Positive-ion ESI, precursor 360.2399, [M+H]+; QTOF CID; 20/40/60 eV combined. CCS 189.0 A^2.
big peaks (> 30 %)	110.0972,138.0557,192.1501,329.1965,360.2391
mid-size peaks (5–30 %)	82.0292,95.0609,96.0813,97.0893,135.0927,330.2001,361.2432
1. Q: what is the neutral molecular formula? C19H29N5O2
2. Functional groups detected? amide; tertiary amine; piperidine; pyrazole
3. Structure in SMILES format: CCc1onc(C)c1C(=O)N(C)CC1CCCN(C)C1c1ccnn1C
